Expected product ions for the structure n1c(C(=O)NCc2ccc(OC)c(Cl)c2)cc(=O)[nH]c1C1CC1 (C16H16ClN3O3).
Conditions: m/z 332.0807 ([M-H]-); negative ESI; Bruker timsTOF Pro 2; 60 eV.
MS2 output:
above 30% of base peak: 66.0360 154.0059. 5-30%: 118.0290 133.0397 134.0500 135.0556 135.0644. below 5%: 65.9979.
